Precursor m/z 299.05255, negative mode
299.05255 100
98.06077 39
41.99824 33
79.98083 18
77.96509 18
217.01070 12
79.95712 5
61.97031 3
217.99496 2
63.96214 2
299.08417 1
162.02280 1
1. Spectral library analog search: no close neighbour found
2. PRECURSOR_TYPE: [M-H]-
3. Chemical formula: C12H16N2O3S2
4. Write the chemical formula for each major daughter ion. 98.06077 C5H8NO-, 79.98083 H2NO2S-, 41.99824 CNO-
5. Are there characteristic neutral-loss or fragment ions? 41.99824 = cyanate
6. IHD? 6
7. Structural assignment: O=C(CC1CC1)NS(=O)(=O)N1CCc2sccc2C1
8. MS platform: Orbitrap ID-X, MSn scans merged into one pseudo-MS2
9. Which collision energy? merged NCE 20/40/45/60
